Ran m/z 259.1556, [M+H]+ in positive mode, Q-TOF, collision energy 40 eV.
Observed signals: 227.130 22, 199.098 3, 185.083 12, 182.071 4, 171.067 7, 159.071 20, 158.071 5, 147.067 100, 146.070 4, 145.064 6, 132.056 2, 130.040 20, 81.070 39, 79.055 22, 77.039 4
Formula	C14H18N4O
Smiles	COC1CCCCC1Nc1ccc2nccnc2n1
Name	N-(2-methoxycyclohexyl)pyrido[2,3-b]pyrazin-6-amine
